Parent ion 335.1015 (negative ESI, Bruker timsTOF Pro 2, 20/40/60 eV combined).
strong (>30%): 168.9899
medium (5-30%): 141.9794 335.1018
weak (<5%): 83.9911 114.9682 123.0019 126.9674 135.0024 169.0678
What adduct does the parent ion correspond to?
[M-H]-
Candidate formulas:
C15H20N4OS2 (+2.7 ppm), C16H20ClF3O2 (-4.8 ppm), C17H18F2N2OS (-6.0 ppm); 81 CHNOPSFCl formulas within 10 ppm
Give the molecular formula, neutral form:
C15H20N4OS2
Precursor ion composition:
C15H19N4OS2-
Substructures:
tertiary amine; urea; piperidine; thiophene; thiazole
Tentative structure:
Cc1cc2sc(NC(=O)NC3CCN(C4CC4)CC3)nc2s1
